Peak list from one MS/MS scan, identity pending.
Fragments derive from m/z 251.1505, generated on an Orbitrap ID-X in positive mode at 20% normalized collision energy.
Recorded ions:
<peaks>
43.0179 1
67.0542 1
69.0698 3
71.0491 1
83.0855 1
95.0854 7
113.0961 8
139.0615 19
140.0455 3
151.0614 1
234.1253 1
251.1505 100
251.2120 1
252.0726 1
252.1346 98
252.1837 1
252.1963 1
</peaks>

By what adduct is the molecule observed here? [M+H]+
Which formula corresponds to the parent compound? C12H18N4O2
Best-matching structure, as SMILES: CC(Nc1ccc(C(N)=O)nn1)C1CCOCC1
